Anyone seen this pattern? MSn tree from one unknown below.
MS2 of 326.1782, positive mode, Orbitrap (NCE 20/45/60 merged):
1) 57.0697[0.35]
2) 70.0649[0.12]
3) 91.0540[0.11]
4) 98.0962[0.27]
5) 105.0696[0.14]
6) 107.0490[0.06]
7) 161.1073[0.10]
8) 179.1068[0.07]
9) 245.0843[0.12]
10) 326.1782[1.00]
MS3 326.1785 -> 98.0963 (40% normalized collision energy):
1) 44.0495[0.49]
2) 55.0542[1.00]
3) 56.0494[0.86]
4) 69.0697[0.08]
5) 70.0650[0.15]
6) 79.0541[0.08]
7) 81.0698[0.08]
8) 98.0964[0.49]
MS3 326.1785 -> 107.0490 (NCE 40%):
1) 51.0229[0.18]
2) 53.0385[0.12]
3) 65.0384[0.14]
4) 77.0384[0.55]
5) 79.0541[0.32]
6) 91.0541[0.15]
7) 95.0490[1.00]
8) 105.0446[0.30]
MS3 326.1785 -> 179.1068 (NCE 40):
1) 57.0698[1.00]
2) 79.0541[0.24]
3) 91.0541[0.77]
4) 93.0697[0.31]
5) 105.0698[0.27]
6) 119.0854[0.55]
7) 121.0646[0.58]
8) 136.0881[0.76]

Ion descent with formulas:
C17H28NO3S+ -(C11H16O3S)-> C6H12N+
C17H28NO3S+ -(C10H21NO2S)-> C7H7O+
ADDUCT: [M+H]+
FORMULA: C17H27NO3S
SMILES: c1cc(OC)c(C(C)(C)C)cc1S(=O)(=O)N1CCCCCC1
